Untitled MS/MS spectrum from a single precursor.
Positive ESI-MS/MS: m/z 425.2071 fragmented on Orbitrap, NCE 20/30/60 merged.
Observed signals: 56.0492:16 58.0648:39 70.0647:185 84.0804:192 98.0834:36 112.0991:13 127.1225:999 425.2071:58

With [M+H]+ as the ion type, we get M = 425.2071 - 1.0073 = 424.1998.
formula_candidates=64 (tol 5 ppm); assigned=C24H28N2O5; error=0.0 ppm; rdbe=12
Fragment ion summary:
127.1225 C7H15N2+, loss of C17H14O5
98.0834 C5H10N2+, loss of C19H19O5
84.0804 C5H10N+, loss of C19H19NO5
70.0647 C4H8N+, loss of C20H21NO5
58.0648 C3H8N+, loss of C21H21NO5
Which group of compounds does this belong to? Phenylpropanoids and polyketides > Isoflavonoids
The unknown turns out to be 3-(3,4-dimethoxyphenyl)-7-(2-(4-methylpiperazin-1-yl)ethoxy)-4H-chromen-4-one; its formula is C24H28N2O5 and its SMILES is o1cc(-c2ccc(OC)c(OC)c2)c(=O)c2ccc(OCCN3CCN(C)CC3)cc12.
